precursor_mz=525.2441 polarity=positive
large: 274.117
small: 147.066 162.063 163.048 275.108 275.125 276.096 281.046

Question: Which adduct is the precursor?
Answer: [2M+Na]+
Question: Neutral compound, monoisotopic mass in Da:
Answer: 251.1270
Question: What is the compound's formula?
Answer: C12H17N3O3
Question: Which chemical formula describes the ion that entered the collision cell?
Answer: C24H34N6NaO6+
Question: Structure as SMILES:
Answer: c1nn(CC)cc1C(=O)NC1(C(=O)O)CCCC1
Question: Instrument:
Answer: Bruker timsTOF Pro 2
Question: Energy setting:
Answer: 20/40/60 eV combined
Question: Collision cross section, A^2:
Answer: 234.1
